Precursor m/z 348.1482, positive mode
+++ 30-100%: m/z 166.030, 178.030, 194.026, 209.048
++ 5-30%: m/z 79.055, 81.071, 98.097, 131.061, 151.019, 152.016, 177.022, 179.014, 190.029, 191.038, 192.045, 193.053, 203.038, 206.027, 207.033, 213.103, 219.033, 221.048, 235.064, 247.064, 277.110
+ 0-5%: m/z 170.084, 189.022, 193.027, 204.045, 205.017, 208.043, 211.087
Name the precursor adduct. [M+H]+. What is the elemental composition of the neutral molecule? C18H22ClN3O2. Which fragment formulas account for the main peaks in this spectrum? 221.048 C11H10ClN2O+; 209.048 C10H10ClN2O+; 207.033 C10H8ClN2O+; 166.030 C11H4NO+; 98.097 C6H12N+. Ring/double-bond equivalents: 9. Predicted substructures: amide, methoxy, benzene ring, pyridine, piperidine, aryl chloride. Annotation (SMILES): COc1ccc2ncc(Cl)c(N3CCCC(CNC(C)=O)C3)c2c1. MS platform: Bruker timsTOF Pro 2. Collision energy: 60 eV. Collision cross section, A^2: 174.5.
